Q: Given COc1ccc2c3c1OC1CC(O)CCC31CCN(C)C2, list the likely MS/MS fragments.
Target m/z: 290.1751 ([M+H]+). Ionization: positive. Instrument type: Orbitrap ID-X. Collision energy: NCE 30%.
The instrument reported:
Tall [30-100%] | 44.049; 189.091; 215.107; 233.117; 290.175
Medium [5-30%] | 58.065; 153.115; 187.112; 272.165
Short [0-5%] | 173.096; 247.133
